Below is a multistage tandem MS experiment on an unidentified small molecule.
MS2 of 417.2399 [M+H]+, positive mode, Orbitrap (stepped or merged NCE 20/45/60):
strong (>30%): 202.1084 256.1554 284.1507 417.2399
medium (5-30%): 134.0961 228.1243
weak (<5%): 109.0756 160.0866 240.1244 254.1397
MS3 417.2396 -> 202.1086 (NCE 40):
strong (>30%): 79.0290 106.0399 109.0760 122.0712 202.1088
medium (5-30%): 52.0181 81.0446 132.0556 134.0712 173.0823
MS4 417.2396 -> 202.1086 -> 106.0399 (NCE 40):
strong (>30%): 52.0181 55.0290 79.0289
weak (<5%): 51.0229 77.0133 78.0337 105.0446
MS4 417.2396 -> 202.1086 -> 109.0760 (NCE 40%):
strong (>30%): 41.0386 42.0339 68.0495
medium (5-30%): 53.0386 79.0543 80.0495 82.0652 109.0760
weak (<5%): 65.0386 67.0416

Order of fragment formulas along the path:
C24H29N6O+ -(C14H17NO)-> C10H12N5+ -(C5H8N2)-> C5H4N3+
C24H29N6O+ -(C14H17NO)-> C10H12N5+ -(C4H3N3)-> C6H9N2+
Q: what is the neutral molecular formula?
C24H28N6O
Proposed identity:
2-{1-[4-(3,5-DIMETHYL-1H-PYRAZOL-1-YL)PYRIMIDIN-2-YL]PIPERIDINE-4-CARBONYL}-1,2,3,4-TETRAHYDROISOQUINOLINE
Give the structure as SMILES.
Cc1cc(C)n(-c2ccnc(N3CCC(C(=O)N4CCc5ccccc5C4)CC3)n2)n1
